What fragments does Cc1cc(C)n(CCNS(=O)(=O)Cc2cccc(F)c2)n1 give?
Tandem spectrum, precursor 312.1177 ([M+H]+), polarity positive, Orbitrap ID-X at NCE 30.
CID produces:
big peaks: 109.0445 [C7H6F+]. mid-size peaks: 205.1133,152.0867,312.1171 [C14H19FN3O2S+],97.0757 [C5H9N2+]. small peaks: 186.0693 [C7H12N3OS+],248.1555.
